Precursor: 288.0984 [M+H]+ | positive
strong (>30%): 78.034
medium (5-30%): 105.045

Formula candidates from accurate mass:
C14H13N3O4 (+1.8 ppm), C7H10F5N7 (-2.3 ppm), C11H20ClF2NOS (-3.8 ppm), C12H10FN7O (-6.8 ppm); 35 CHNOPSFCl formulas within 10 ppm
Which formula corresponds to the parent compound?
C14H13N3O4
Label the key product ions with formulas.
78.034 C5H4N+
Structure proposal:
O=C(O)C1CCCN1C(=O)c1cnc2ccccn2c1=O
Instrument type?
Bruker timsTOF Pro 2
Which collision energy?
60 eV
CCS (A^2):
159.0
